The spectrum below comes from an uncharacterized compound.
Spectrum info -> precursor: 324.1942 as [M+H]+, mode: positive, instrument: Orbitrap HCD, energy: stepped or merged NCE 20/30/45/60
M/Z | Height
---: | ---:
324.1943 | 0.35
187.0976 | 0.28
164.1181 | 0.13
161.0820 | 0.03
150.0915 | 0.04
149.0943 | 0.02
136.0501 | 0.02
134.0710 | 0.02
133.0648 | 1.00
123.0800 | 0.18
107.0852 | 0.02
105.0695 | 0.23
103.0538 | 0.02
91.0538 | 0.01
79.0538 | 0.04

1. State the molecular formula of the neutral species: C21H25NO2
2. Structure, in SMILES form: c1(C(=O)NCC2(c3ccccc3)CCOCC2)cc(C)cc(C)c1
